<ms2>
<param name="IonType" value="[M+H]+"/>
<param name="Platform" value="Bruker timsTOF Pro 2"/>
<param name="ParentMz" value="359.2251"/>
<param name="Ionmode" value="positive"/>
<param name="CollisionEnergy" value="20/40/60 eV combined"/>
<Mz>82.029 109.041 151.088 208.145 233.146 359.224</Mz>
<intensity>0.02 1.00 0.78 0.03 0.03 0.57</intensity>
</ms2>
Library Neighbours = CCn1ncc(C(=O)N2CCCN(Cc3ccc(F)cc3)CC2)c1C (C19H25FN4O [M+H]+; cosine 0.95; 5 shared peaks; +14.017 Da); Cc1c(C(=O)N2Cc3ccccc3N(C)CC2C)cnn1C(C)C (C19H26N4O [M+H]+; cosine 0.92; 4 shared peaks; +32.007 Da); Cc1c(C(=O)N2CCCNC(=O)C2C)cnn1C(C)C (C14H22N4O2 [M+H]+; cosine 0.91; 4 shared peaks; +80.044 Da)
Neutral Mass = 358.2169
Candidate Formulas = C20H27FN4O (+2.6 ppm), C20H35FS2 (+3.9 ppm), C12H31FN6O3S (+4.4 ppm), C14H32F2N4O2S (-10.0 ppm); 33 CHNOPSFCl formulas within 10 ppm
Formula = C20H27FN4O
Smiles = Cc1c(C(=O)N2CCCN(Cc3ccc(F)cc3)CC2)cnn1C(C)C
